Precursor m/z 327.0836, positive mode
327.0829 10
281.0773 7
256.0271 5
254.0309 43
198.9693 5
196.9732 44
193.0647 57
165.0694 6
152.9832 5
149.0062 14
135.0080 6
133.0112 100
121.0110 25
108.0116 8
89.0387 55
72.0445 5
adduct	[M+H]+
neutral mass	326.0759
candidate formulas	C12H18ClF2N2O2P (+0.2 ppm), C13H18Cl2F2N2O (-0.3 ppm), C14H18N2O3S2 (+1.3 ppm), C12H9F3N6O2 (+7.4 ppm); 83 CHNOPSFCl formulas within 10 ppm
formula	C14H18N2O3S2
precursor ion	C14H19N2O3S2+
smiles	CCC(NS(=O)(=O)c1cc2ccccc2s1)C(=O)N(C)C
instrument	Bruker timsTOF Pro 2
collision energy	stepped 20/40/60 eV
ccs	171.7
